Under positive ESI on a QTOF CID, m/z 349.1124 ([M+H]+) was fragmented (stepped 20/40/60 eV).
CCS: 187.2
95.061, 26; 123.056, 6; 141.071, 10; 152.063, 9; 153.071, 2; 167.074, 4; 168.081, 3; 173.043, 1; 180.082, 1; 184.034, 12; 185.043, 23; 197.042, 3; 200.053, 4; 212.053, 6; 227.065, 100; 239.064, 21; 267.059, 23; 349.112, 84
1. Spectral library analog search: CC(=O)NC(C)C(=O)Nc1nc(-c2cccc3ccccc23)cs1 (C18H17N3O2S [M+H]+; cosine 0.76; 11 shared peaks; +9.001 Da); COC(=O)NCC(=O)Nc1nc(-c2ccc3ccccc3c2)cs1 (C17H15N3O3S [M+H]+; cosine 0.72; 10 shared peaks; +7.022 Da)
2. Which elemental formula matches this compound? C19H16N4OS
3. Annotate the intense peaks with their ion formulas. 267.059 C15H11N2OS+; 227.065 C13H11N2S+; 95.061 C5H7N2+
4. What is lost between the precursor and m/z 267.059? C4H6N2
5. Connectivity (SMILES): Cc1cnn(CC(=O)Nc2nc(-c3ccc4ccccc4c3)cs2)c1
6. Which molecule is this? 2-(4-methyl-1H-pyrazol-1-yl)-N-[4-(naphthalen-2-yl)-1,3-thiazol-2-yl]acetamide
